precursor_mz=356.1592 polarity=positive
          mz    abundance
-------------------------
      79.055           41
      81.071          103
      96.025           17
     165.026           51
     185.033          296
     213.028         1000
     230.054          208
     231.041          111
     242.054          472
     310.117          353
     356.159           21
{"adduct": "[M+H]+", "formula": "C17H20F3N3O2", "fragments": "310.117 C15H15F3N3O+; 242.054 C10H7F3N3O+; 230.054 C9H7F3N3O+; 213.028 C9H4F3N2O+; 185.033 C8H4F3N2+; 165.026 C8H3F2N2+; 81.071 C6H9+", "smiles": "CCOC1(C)CCN(C(=O)c2cccn3cc(C(F)(F)F)nc23)CC1", "instrument": "Bruker timsTOF Pro 2", "collision_energy": "stepped 20/40/60 eV", "ccs": "176.0"}
